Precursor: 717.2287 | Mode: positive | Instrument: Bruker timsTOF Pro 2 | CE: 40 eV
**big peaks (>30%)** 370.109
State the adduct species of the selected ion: [2M+Na]+. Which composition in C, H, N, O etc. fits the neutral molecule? C18H21NO4S. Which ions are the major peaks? 370.109 C18H21NNaO4S+.
